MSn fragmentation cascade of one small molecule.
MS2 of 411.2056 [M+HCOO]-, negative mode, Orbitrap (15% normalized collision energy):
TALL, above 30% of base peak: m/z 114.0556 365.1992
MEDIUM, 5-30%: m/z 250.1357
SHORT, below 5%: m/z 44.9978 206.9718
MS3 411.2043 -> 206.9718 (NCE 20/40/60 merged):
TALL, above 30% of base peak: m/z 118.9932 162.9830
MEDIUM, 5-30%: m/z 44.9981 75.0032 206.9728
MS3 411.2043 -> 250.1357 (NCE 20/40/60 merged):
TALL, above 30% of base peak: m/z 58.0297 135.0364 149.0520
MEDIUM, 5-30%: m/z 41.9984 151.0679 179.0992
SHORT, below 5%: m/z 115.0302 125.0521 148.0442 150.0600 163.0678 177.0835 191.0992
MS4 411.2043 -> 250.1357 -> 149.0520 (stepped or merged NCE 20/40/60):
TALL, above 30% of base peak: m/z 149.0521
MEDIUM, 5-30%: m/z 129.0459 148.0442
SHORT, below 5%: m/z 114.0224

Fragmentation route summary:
C19H28FN4O5- -(C6H11NO4)-> C13H17FN3O- -(C5H11NO)-> C8H6FN2-
- what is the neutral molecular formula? C18H27FN4O3
- Putative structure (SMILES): CC(=O)N1CCCN(c2ccc(F)cc2NC(=O)NC(C)(C)CO)CC1
